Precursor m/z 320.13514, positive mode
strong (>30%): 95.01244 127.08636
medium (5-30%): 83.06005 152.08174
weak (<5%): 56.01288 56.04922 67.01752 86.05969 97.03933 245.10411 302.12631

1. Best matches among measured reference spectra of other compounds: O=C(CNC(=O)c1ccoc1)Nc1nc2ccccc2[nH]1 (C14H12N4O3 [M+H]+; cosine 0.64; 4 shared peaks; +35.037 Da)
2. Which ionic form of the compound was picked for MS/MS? [M+H]+
3. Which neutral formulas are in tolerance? C14H17N5O4 (-0.6 ppm), C9H17F4N5O3 (+3.5 ppm), C9H20F3N5O2S (-3.5 ppm), C15H18FN5S (+3.7 ppm); 21 CHNOPSFCl formulas within 5 ppm
4. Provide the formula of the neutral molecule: C14H17N5O4
5. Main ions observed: 95.01244 C5H3O2+, 86.05969 C4H8NO+
6. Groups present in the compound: amide, methoxy, morpholine, furan
7. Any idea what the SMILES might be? C(=O)(NCc1nc(OC)nc(N2CCOCC2)n1)c1ccoc1
8. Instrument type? Orbitrap ID-X
9. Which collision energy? 60% (normalized)
